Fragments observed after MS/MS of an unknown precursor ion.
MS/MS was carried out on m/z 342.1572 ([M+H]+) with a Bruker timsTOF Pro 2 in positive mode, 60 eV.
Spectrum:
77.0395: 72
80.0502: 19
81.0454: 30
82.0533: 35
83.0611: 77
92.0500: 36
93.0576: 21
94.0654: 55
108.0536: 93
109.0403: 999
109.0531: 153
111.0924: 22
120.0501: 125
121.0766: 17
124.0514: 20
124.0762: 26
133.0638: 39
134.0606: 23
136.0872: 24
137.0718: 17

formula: C17H19N5O3
smiles: CCn1nc(C)cc1-c1nc(CC(=O)Nc2ccccc2OC)no1
